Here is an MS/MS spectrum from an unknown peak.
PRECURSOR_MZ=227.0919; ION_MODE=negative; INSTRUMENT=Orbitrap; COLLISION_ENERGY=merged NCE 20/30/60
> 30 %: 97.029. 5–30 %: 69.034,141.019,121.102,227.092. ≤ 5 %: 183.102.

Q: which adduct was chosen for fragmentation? [M-H]-
Exact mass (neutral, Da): 228.0998
Composition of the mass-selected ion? C11H15O5-
Annotated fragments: 141.019 C6H5O4-; 97.029 C5H5O2-; 69.034 C4H5O-
Suggest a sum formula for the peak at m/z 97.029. C5H5O2-
Which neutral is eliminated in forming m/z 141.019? C5H10O
What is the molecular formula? C11H16O5
Sum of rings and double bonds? 4
Compound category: Dihydrofurans / Furanones
Groups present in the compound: carboxylic acid, lactone, alcohol
Known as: Aspertamarinoic acid
What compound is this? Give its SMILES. CCCCC(O)C1OC(=O)C(C)=C1C(=O)O
